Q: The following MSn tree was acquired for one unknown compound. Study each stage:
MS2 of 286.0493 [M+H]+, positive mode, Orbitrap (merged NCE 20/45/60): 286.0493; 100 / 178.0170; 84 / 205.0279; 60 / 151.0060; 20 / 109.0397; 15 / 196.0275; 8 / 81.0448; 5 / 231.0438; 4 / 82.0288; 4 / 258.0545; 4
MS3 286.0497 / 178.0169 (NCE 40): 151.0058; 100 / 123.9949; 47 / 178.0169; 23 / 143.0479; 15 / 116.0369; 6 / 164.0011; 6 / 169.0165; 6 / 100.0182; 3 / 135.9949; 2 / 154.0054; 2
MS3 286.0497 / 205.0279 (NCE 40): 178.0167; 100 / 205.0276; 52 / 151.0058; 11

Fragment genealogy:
C13H9ClN5O+, minus C4H3NO gives C9H6ClN4+
Deduce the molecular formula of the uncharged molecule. C13H8ClN5O. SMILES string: Nc1nc2ccc(Cl)cc2c2nc(-c3ccco3)nn12.
